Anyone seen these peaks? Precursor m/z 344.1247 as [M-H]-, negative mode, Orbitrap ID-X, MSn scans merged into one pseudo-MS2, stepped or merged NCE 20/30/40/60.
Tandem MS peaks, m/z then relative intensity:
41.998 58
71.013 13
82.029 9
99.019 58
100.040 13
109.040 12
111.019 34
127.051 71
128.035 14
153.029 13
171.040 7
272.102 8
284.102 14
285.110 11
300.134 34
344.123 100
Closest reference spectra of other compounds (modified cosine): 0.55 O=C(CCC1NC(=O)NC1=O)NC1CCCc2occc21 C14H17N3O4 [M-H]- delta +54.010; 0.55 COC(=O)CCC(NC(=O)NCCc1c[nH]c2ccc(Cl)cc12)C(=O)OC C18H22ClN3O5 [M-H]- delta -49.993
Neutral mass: 345.1325
Formulas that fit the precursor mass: C15H21F2N3O2S (-0.8 ppm), C17H19N3O5 (-1.4 ppm), C17H25ClFNOS (-2.8 ppm), C14H20FN3O6 (-4.7 ppm), C10H16F5N7O (-4.8 ppm); 31 CHNOPSFCl formulas within 5 ppm
Based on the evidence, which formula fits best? C17H19N3O5
What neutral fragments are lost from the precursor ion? CO2 (carbon dioxide) to 300.134
Compound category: Azolidines
Molecular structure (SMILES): COc1ccc2[nH]cc(CCN3C(=O)NC(CCC(=O)O)C3=O)c2c1
